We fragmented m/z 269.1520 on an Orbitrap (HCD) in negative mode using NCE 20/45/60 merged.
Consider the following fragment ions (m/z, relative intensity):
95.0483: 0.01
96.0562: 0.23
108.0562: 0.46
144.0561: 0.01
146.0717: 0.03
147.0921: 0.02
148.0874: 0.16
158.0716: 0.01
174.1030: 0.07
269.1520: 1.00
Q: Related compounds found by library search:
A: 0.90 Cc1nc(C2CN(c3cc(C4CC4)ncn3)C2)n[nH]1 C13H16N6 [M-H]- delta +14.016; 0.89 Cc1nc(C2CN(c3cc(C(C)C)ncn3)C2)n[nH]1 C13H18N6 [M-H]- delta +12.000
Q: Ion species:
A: [M-H]-
Q: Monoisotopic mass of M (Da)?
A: 270.1593
Q: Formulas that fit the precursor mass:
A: C14H18N6 (-0.1 ppm), C10H23FN2O5 (+0.7 ppm), C16H21F3 (-1.0 ppm), C11H19FN6O (-4.3 ppm), C13H22N2O4 (+4.9 ppm)
Q: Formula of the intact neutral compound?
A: C14H18N6
Q: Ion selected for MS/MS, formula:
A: C14H17N6-
Q: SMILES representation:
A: Cc1nc(C2CN(c3ncnc4c3CCCC4)C2)n[nH]1
